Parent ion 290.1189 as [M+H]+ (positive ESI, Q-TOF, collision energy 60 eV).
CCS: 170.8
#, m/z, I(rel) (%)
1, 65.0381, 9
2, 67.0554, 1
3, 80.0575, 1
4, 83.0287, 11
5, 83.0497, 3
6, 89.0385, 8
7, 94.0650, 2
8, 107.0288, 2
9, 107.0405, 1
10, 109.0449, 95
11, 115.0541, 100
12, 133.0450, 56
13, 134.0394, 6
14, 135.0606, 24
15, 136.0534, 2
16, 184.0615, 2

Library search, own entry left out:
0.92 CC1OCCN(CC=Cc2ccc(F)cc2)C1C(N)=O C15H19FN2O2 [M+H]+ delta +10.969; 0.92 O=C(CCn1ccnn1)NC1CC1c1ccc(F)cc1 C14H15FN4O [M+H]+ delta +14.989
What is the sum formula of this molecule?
C16H16FNO3
Precursor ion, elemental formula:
C16H17FNO3+
What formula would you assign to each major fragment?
135.0606 C9H8F+, 133.0450 C9H6F+, 115.0541 C9H7+, 109.0449 C7H6F+, 65.0381 C5H5+
What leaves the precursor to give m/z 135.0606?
C7H9NO3
What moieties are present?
carboxylic acid, amide, benzene ring, aryl fluoride
Identify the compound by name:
3-{[2-(3-fluorophenyl)cyclopropyl]carbamoyl}bicyclo[1.1.1]pentane-1-carboxylic acid
Suggested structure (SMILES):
O=C(O)C12CC(C(=O)NC3CC3c3cccc(F)c3)(C1)C2
